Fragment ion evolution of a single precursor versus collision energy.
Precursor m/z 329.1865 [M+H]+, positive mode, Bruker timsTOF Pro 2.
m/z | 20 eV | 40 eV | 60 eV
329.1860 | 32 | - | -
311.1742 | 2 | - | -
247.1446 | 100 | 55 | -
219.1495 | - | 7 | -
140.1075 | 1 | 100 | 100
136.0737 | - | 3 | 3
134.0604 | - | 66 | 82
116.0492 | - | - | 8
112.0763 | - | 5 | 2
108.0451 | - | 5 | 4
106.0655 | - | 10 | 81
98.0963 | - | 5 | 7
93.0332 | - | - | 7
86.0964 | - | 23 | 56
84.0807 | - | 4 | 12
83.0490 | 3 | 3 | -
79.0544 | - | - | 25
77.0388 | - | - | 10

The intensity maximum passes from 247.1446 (C14H19N2O2+) at low energy to 140.1075 (C8H14NO+) at high energy.
Elemental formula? C19H24N2O3
Identify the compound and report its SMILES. O=C(C1CN(C(=O)C2CCC2)c2ccccc2O1)N1CCCCC1
